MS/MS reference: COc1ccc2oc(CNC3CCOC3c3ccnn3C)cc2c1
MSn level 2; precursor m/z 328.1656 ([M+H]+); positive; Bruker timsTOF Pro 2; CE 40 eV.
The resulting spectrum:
over 30%: 161.061
5 to 30%: 83.061 / 95.061 / 113.071 / 146.037
up to 5%: 118.041
